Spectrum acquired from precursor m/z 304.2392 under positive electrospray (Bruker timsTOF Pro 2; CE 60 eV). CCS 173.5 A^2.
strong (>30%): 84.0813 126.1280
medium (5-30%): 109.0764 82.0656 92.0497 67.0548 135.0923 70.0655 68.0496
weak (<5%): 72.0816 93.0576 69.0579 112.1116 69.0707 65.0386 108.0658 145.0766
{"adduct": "[M+H]+", "formula": "C18H29N3O", "smiles": "CCCC(=O)Nc1cccc(NC2CCN(C(C)C)CC2)c1", "name": "N-(3-{[1-(propan-2-yl)piperidin-4-yl]amino}phenyl)butanamide"}
